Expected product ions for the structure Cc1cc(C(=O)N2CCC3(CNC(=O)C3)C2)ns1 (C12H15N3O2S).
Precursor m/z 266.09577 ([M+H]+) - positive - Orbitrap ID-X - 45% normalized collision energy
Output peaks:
[144.01183]=100
[98.00610]=16 = C4H4NS+
[116.01675]=8
[126.00117]=8 = C5H4NOS+
[98.99007]=3
[70.99505]=3
